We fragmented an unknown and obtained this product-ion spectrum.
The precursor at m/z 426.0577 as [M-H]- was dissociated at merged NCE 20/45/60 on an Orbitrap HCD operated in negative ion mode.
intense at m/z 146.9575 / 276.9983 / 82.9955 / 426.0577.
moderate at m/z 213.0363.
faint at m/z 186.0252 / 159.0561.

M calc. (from [M-H]-): 426.0577 + 1.0073 = 427.0650 Da
Of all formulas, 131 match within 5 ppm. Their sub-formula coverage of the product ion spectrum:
C17H15F2N3O6S 0.0 ppm, 100%
C14H18N7O3PS2 -0.1 ppm, 100%
C15H18ClN7O2S2 -0.5 ppm, 100%
C15H17F4N3O3S2 +0.5 ppm, 100%
C20H17N3O4S2 -2.5 ppm, 100%
Fragment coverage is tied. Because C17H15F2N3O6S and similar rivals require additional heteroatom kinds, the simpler C20H17N3O4S2 is chosen (-2.5 ppm; RDBE 14).
Peak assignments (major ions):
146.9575 C4H3O2S2-, loss of C16H13N3O2
82.9955 C4H3S-, loss of C16H13N3O4S
Substructures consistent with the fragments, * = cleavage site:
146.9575 *S(=O)(=O)c1cccs1
82.9955 *c1cccs1
Verdict: C(C)Oc1ccc(-c2nc(-c3ccc(NS(=O)(=O)c4cccs4)cc3)no2)cc1 (formula C20H17N3O4S2).
